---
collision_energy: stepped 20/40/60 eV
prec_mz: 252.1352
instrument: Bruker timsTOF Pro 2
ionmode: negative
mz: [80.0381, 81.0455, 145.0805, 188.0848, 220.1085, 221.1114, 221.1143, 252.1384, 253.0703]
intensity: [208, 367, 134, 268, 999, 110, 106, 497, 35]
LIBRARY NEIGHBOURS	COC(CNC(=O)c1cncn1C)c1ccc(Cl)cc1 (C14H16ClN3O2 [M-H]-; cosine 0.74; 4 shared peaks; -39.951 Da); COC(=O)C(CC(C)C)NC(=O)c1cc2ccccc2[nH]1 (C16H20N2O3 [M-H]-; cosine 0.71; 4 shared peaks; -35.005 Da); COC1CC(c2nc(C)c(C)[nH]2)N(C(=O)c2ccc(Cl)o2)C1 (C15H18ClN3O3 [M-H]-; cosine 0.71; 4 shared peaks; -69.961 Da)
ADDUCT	[M-H]-
NEUTRAL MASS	253.1426
CANDIDATE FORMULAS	C12H19N3O3 (-0.7 ppm), C10H18F3N3O (+9.0 ppm), C8H15N9O (+10.0 ppm); 9 CHNOPSFCl formulas within 10 ppm
FORMULA	C12H19N3O3
FRAGMENTS	220.1085 C11H14N3O2-; 188.0848 C10H10N3O-; 81.0455 C4H5N2-; 80.0381 C4H4N2-
GROUPS	amide; methoxy; pyrrolidine; imidazole
SMILES	COCC1CC(OC)CN1C(=O)c1c[nH]c(C)n1
